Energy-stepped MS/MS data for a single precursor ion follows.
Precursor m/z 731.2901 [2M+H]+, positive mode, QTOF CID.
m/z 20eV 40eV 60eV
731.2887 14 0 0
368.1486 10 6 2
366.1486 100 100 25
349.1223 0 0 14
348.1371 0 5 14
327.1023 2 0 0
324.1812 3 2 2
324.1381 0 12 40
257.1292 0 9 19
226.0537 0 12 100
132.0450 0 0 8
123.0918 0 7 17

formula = C17H23N3O4S
smiles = CCS(=O)(=O)NCc1ccc(C(=O)N2C3CCC2CC(=O)NC3)cc1
